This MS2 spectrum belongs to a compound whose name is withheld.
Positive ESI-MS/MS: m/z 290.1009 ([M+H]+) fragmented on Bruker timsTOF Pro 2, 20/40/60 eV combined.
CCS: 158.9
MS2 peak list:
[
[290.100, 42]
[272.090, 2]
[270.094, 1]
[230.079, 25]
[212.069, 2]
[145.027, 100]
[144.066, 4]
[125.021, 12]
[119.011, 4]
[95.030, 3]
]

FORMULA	C13H14F3NO3
SMILES	COC(=O)C1CC(O)CN1Cc1cc(F)c(F)c(F)c1
